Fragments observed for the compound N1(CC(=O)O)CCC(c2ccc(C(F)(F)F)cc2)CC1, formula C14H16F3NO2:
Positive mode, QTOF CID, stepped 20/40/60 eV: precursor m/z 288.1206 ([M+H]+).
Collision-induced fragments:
S (30-100%)	288.1217 [C14H17F3NO2+] / 242.1163 [C13H15F3N+]
M (5-30%)	159.0453 / 199.0734 [C11H10F3+] / 171.0423 [C9H6F3+] / 179.0678 / 151.0362 / 164.0441
W (0-5%)	130.0782 [C10H10+] / 109.0452 [C7H6F+] / 129.0702 [C10H9+] / 115.0546 [C9H7+]
